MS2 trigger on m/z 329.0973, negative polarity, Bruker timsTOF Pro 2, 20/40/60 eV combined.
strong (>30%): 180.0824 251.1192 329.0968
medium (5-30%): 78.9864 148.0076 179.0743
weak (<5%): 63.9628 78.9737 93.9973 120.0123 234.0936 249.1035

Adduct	[M-H]-
Precursor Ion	C17H17N2O3S-
Formula	C17H18N2O3S
Groups	amide; sulfonamide; benzene ring
Smiles	CC(NS(C)(=O)=O)C(=O)Nc1ccc2c(c1)Cc1ccccc1-2
